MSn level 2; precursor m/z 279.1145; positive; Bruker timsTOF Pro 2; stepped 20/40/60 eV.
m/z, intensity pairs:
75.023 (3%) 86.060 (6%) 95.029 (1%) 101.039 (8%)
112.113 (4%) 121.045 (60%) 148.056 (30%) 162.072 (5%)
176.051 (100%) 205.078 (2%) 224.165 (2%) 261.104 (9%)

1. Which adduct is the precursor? [M+H]+
2. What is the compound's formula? C14H15FN2O3
3. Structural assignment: Cc1cc(F)cc2[nH]c(C(=O)NCC(C)C(=O)O)cc12
